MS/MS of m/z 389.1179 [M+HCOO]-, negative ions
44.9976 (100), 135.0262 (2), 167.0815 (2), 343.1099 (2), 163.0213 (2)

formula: C18H20N2O3S
precursor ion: C19H21N2O5S-
smiles: Cc1noc(C)c1CCC(=O)NCC(c1ccsc1)c1ccco1
instrument: Orbitrap ID-X, MSn scans merged into one pseudo-MS2
collision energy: merged NCE 15/20/40/60
